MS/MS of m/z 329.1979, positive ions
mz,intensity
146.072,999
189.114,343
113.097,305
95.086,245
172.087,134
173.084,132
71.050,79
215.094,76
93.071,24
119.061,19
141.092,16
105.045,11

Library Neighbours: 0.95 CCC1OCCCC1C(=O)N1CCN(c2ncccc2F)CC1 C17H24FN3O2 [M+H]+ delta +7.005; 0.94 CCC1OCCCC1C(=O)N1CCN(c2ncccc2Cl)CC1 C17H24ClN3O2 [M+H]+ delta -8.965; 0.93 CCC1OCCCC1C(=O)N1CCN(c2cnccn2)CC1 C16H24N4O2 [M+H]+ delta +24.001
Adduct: [M+H]+
Candidate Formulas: C18H24N4O2 (+2.1 ppm), C16H29N2O3P (-2.9 ppm), C15H28ClF3N2 (+4.0 ppm), C12H26F2N4O4 (-4.8 ppm), C13H24F4N4O (+6.1 ppm); 29 CHNOPSFCl formulas within 10 ppm
Formula: C18H24N4O2
Smiles: CCC1OCCCC1C(=O)N1CCN(c2ncccc2C#N)CC1
Instrument: Bruker timsTOF Pro 2
Collision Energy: 40 eV
Ccs: 180.2
